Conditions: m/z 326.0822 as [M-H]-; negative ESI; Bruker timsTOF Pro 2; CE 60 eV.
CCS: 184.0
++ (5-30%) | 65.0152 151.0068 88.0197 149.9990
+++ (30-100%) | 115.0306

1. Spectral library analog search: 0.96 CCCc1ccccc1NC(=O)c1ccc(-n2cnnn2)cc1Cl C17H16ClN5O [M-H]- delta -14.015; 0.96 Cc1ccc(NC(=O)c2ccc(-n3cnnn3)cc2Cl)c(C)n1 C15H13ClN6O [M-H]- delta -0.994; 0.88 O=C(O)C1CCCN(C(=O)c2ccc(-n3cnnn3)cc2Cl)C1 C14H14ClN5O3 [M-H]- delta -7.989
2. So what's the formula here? C16H14ClN5O
3. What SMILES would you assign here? Cc1cc(C)cc(NC(=O)c2ccc(-n3cnnn3)cc2Cl)c1
